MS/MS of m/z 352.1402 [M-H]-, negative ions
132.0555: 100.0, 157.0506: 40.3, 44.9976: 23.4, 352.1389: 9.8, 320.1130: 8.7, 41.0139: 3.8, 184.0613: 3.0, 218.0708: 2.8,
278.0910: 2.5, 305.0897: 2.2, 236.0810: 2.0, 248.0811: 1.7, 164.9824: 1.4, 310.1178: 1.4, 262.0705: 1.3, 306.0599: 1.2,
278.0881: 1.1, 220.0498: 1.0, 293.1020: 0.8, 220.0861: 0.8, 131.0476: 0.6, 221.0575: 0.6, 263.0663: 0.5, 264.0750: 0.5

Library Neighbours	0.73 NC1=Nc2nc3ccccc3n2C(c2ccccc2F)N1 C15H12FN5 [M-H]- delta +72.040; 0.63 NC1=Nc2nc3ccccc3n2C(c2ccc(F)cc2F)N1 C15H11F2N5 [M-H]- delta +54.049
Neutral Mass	353.1488
Formula	C18H19N5O3
Fragments	320.1130 C17H14N5O2-, 157.0506 C8H5N4-, 132.0555 C7H6N3-, 41.0139 CHN2-
Neutral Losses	CH4O (methanol) to 320.1130
Smiles	COc1cc(OC)c(C2N=C(N)Nc3nc4ccccc4n32)cc1OC
Instrument	Orbitrap ID-X
Collision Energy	stepped or merged NCE 20/30/60
